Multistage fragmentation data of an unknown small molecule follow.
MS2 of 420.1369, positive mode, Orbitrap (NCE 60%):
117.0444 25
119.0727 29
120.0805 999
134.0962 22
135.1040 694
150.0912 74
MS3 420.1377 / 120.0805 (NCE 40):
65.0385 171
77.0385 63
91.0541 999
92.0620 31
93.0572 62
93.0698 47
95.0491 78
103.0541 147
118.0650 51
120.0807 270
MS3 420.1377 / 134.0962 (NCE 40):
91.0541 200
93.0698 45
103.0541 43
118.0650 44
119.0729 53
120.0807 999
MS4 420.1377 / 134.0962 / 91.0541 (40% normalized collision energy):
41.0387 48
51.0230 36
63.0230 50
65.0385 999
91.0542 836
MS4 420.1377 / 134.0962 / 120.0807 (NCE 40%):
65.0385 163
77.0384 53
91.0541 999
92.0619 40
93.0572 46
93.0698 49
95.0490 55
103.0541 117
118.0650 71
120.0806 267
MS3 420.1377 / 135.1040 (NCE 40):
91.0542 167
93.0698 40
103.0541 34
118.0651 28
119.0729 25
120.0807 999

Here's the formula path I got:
C23H22N3O3S+, minus C15H12N2O3S gives C8H10N+
C23H22N3O3S+, minus C14H10N2O3S gives C9H12N+, minus C2H5N gives C7H7+
C23H22N3O3S+, minus C14H10N2O3S gives C9H12N+, minus CH2 gives C8H10N+
C23H22N3O3S+, minus C14H9N2O3S gives C9H13N+
Which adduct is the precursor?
[M+H]+
From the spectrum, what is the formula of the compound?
C23H21N3O3S
Identity:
N-(2-ETHYLPHENYL)-N-METHYL-2-(3-PHENYL-1,2,4-OXADIAZOL-5-YL)BENZENE-1-SULFONAMIDE
Annotation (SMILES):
CCc1ccccc1N(C)S(=O)(=O)c1ccccc1-c1nc(-c2ccccc2)no1
